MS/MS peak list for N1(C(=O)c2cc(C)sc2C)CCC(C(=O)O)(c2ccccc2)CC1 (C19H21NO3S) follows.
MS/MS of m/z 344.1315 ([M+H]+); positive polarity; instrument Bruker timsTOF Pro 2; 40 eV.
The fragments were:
DOMINANT (> 30 %): [139.0217 [C7H7OS+]]
INTERMEDIATE (5–30 %): [111.0269 [C6H7S+], 141.0184]
Collision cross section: 183.9
